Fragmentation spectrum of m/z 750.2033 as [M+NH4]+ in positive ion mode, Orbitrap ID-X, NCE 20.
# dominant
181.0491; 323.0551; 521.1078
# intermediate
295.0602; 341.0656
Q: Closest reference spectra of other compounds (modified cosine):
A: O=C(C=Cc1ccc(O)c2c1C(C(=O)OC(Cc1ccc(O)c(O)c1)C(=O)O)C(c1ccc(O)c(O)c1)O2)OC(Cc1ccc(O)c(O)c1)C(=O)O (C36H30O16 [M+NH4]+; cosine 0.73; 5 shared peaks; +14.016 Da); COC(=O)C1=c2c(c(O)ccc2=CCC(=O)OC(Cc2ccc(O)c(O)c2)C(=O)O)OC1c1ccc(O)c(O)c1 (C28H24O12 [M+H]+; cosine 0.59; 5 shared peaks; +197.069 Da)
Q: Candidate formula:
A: C37H32O16
Q: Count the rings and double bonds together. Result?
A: 22
Q: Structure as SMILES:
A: COC(=O)C(Cc1ccc(O)c(O)c1)OC(=O)C1c2c(C=CC(=O)OC(Cc3ccc(O)c(O)c3)C(=O)O)ccc(O)c2OC1c1ccc(O)c(O)c1
Q: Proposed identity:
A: 9''-Methyl salvianolate B
